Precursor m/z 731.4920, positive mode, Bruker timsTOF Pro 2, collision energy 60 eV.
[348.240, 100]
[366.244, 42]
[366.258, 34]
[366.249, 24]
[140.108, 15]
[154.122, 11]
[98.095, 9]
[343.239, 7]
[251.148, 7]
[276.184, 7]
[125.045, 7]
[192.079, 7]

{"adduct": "[2M+H]+", "formula": "C18H31N5O3", "smiles": "CCC(C)(O)CN1CC2(C1)CN(C(=O)CCc1nnc[nH]1)CC(C)(C)O2"}
